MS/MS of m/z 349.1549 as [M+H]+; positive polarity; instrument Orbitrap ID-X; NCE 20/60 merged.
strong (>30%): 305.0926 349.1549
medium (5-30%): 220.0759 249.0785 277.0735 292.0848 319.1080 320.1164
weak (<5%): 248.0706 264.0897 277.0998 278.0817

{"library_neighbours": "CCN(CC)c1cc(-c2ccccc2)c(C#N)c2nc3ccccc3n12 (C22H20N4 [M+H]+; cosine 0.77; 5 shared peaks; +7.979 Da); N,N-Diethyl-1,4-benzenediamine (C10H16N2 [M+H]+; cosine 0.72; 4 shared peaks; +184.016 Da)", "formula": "C21H20N2O3", "smiles": "CCN(CC)c1cc2oc(=O)c(-c3nc4ccccc4o3)cc2cc1C", "name": "EMI56"}
